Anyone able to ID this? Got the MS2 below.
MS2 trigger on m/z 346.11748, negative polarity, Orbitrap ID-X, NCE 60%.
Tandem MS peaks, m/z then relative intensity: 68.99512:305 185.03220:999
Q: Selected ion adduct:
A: [M-H]-
Q: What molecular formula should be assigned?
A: C18H16F3N3O
Q: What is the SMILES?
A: Cc1cc(C)cc(NC(=O)Cn2c(C(F)(F)F)nc3ccccc32)c1
